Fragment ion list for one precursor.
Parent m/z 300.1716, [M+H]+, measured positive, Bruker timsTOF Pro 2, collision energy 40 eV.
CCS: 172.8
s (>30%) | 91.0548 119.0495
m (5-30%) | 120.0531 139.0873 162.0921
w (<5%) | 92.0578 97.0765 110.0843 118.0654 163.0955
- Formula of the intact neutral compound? C17H21N3O2
- Structure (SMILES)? Cc1ccccc1C(=O)N1CCOCC1c1c(C)n[nH]c1C
